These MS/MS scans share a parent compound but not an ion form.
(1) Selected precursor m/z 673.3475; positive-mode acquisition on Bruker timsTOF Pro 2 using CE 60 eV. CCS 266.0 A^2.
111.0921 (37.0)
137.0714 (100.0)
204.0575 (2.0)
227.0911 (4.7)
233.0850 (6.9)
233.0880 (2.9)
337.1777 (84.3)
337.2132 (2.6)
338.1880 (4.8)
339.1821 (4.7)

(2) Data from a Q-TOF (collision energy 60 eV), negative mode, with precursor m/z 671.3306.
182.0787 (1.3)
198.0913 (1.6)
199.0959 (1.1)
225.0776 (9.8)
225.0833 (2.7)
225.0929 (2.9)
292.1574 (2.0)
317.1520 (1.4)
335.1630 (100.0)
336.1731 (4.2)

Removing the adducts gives 336.1701 from 673.3475 as [2M+H]+; 336.1689 from 671.3306 as [2M-H]-.
1. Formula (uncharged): C18H20N6O
2. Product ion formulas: from the [2M-H]- precursor, 335.1630 C18H19N6O-, 225.0776 C12H9N4O-
3. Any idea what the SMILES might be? Cc1nn(C)c(C)c1C(=O)Nc1cccc(-c2nc(C3CC3)n[nH]2)c1
